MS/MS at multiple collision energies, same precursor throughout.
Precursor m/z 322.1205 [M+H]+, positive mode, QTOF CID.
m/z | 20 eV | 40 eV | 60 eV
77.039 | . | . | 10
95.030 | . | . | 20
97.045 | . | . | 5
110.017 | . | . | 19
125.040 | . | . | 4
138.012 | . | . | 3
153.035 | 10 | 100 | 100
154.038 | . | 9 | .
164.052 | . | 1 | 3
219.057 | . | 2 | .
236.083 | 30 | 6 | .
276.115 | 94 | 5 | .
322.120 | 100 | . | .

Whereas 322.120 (C15H17FN3O4+) is the most intense fragment under gentle conditions, 153.035 (C8H6FO2+) prevails under harsh ones.
formula	C15H16FN3O4
smiles	COc1ccc(C(=O)Nc2cnn(C(C)(C)C(=O)O)c2)c(F)c1
name	2-[4-(2-fluoro-4-methoxybenzamido)-1H-pyrazol-1-yl]-2-methylpropanoic acid
